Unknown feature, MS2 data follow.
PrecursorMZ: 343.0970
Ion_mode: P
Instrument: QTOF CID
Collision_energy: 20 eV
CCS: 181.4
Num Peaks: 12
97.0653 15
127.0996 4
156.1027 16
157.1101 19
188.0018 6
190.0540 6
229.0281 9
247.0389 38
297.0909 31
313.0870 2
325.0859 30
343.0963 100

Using [M+H]+, the arithmetic 343.0970 - 1.0073 gives 342.0897 Da for M.
Against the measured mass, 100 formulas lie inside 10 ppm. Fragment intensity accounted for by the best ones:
C13H16FN4O4P +1.2 ppm, 77%
C12H12F2N6O4 +2.7 ppm, 80%
C14H18N2O6S +3.4 ppm, 99%
C8H17ClFN8O2P +3.7 ppm, 99%
Rather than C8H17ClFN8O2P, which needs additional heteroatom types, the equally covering C14H18N2O6S is selected (+3.4 ppm, RDBE 7).
Product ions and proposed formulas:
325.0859 C14H17N2O5S+, loss of water (H2O)
297.0909 C13H17N2O4S+, loss of formic acid (or H2O + CO) (CH2O2)
247.0389 C8H11N2O5S+, loss of C6H8O
229.0281 C8H9N2O4S+, loss of C6H10O2
190.0540 C7H12NO3S+, loss of C7H7NO3
188.0018 C6H6NO4S+, loss of C8H13NO2
157.1101 C8H15NO2+, loss of C6H4NO4S
156.1027 C8H14NO2+, loss of C6H5NO4S
97.0653 C6H9O+, loss of C8H10N2O5S
Annotation: O=C(O)c1ccc(S(=O)(=O)N2CCOC3(CCOCC3)C2)cn1, C14H18N2O6S
